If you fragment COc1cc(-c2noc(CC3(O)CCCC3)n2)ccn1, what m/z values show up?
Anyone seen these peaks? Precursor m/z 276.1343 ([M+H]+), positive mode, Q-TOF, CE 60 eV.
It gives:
151.051,100 / 119.025,76 / 135.056,75 / 109.053,56 / 103.030,37 / 149.059,21 / 136.028,19 / 108.033,17
